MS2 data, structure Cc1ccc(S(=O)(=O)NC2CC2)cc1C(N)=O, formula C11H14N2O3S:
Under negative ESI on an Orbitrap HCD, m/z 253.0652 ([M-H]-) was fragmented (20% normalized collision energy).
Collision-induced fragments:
41.9979 41 / 63.9616 19 / 64.9695 15 / 198.0217 97 / 210.0581 26 / 253.0638 100
